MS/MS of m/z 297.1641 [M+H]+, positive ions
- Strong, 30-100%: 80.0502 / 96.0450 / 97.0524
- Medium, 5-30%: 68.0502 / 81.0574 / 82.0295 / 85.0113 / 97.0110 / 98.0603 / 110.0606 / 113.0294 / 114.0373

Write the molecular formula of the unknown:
C15H24N2O2S
Formula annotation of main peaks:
110.0606 C6H8NO+; 97.0524 C5H7NO+; 96.0450 C5H6NO+; 85.0113 C4H5S+; 80.0502 C5H6N+
Structure, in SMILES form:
C(NC(=O)C(C)SCc1cc(C)on1)C1CCCCC1
Which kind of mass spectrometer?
Bruker timsTOF Pro 2
Collision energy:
60 eV
Collision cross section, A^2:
175.7
